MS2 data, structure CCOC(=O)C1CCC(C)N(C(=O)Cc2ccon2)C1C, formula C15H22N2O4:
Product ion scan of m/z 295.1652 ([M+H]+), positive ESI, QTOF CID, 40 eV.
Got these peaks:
67.055 : 6.4; 69.071 : 15.3; 82.029 : 60.1; 93.070 : 6.6; 95.086 : 49.1; 97.065 : 28.0; 110.024 : 16.1; 112.113 : 34.3; 115.076 : 30.8; 122.097 : 8.5; 123.081 : 23.9; 140.107 : 100.0; 143.107 : 26.9; 186.149 : 32.8
